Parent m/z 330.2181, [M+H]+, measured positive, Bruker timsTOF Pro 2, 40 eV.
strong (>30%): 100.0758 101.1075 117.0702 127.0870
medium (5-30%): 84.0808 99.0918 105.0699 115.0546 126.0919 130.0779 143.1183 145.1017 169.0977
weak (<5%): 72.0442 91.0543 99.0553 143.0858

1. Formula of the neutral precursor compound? C19H27N3O2
2. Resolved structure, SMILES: CC(=O)N1CCCN(C(=O)NCC2(c3ccccc3C)CC2)CC1
